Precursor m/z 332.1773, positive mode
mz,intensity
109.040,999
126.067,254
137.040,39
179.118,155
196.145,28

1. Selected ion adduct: [M+H]+
2. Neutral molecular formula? C18H22FN3O2
3. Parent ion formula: C18H23FN3O2+
4. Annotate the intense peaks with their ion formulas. 179.118 C10H15N2O+, 137.040 C8H6FO+
5. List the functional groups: amide; benzene ring; pyrazole; aryl fluoride
6. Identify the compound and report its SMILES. CCC(CC)n1nc(C(=O)NC2COc3cccc(F)c32)cc1C
7. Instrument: Bruker timsTOF Pro 2
8. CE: stepped 20/40/60 eV
9. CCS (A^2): 262.1
